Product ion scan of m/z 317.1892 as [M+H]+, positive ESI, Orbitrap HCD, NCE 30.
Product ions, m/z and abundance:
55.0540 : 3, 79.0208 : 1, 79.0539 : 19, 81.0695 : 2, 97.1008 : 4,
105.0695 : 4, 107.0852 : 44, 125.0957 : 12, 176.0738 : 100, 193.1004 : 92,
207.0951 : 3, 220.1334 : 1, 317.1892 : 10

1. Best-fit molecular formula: C15H28N2O3S
2. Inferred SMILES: CS(=O)(=O)N1CCC(CNC(=O)CCC2CCCC2)CC1
